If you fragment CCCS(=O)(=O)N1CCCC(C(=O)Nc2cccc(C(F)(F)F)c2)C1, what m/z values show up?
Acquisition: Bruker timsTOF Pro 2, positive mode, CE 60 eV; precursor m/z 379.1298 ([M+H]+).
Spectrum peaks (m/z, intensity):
strong (>30%): 84.0811
medium (5-30%): 82.0654 83.0728 136.0433
weak (<5%): 67.0544 68.0499 112.0771 126.1283
